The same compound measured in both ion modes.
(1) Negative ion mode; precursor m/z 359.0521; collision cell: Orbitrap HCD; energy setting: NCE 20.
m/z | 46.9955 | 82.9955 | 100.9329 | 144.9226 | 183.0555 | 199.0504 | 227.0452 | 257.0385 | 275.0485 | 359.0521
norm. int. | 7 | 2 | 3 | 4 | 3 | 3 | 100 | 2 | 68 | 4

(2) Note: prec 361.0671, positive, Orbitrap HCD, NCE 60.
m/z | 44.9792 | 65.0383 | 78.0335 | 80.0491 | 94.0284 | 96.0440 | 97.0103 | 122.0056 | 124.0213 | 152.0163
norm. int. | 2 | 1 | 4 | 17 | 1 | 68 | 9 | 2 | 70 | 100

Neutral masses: 360.0594 from 359.0521 as [M-H]-, 360.0598 from 361.0671 as [M+H]+.
Q: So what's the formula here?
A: C17H16N2O3S2
Q: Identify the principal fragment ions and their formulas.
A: from the [M+H]+ precursor, 152.0163 C7H6NOS+; 124.0213 C6H6NS+; 97.0103 C5H5S+; 96.0440 C5H6NO+; 80.0491 C5H6N+
Q: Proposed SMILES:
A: S(C)c1ncccc1C(=O)NCC(O)(c1ccoc1)c1cccs1
